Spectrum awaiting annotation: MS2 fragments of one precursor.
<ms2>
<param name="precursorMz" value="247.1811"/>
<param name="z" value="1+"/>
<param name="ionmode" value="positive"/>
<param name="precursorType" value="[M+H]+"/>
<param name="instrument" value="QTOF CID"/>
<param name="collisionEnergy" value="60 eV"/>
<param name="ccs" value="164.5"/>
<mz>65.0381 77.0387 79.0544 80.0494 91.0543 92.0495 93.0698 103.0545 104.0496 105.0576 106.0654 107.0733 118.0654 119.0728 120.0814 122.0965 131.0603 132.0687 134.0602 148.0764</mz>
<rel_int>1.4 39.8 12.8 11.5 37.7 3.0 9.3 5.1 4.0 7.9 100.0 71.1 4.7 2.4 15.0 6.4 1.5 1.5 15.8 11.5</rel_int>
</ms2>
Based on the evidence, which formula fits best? C15H22N2O. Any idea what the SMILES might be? c1cc(NC)c(C)cc1C(=O)NC1CCCCC1.
